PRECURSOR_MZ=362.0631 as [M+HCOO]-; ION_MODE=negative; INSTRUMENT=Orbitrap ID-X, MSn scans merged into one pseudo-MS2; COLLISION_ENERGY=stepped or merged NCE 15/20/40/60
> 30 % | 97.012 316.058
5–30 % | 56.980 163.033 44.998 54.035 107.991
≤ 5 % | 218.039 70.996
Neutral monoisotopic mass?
317.0657
Precursor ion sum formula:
C16H16N3O3S2-
Peak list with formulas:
316.058 C15H14N3OS2-; 163.033 C8H7N2S-; 107.991 C5H2NS-; 97.012 C5H5S-
Annotate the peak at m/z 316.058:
C15H14N3OS2-
Can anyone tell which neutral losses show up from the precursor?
CH2O2 (formic acid from the adduct) to 316.058
Determine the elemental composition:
C15H15N3OS2
What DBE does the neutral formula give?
10
What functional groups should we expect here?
amide; thiophene; pyrazole
Molecular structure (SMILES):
c1(-c2cccs2)cc(CNC(=O)c2cc(C)cs2)n(C)n1
